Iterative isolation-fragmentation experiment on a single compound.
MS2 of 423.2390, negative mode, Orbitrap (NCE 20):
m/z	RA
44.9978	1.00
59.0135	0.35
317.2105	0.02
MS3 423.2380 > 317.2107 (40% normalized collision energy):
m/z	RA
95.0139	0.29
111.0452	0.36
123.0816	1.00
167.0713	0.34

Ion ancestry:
C23H35O7- -(C3H6O4)-> C20H29O3-
Question: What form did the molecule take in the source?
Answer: [M+HCOO]-
Question: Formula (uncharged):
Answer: C22H34O5
Question: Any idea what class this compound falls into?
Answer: Prenol lipids / Terpene lactones
Question: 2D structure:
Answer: CC(=O)OC1CC(C)C(O)(CCC2=CC(=O)OC2)C2(C)CCCC(C)(C)C12
Question: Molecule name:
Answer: vitexilactone
